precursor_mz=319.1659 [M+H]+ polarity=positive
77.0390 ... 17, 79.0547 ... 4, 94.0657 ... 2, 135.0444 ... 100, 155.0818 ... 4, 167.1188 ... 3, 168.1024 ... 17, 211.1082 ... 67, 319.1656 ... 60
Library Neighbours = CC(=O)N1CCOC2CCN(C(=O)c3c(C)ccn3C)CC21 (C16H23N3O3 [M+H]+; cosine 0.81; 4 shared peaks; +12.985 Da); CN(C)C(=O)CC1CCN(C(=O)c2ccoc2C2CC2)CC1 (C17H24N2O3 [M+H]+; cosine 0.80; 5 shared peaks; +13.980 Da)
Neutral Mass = 318.1580
Formula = C17H22N2O4
Precursor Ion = C17H23N2O4+
Fragments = 211.1082 C10H15N2O3+; 168.1024 C9H14NO2+; 155.0818 C7H11N2O2+; 135.0444 C8H7O2+; 77.0390 C6H5+
Rdbe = 8
Smiles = O=C(c1occ2c1CCC2)N1CCC2(CC1)CC(O)CNC2=O
Instrument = Bruker timsTOF Pro 2
Collision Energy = 20/40/60 eV combined
Ccs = 174.8
